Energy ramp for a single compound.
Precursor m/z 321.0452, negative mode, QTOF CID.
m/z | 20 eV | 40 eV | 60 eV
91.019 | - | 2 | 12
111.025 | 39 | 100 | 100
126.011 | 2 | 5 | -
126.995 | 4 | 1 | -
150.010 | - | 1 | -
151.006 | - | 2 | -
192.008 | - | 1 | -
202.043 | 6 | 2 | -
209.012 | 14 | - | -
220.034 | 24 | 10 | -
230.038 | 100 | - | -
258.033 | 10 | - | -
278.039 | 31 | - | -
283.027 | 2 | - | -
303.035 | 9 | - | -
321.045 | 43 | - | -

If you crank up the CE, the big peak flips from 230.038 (C13H9ClNO-) to 111.025 (C6H4FO-).
Adduct	[M-H]-
Fragments	278.039 C14H10ClFNO2-, 230.038 C13H9ClNO-, 209.012 C9H6ClN2O2-, 111.025 C6H4FO-, 91.019 C6H3O-
Formula	C15H12ClFN2O3
Smiles	c1ccc(F)c(OCC(=O)Nc2cccc(Cl)c2C(N)=O)c1
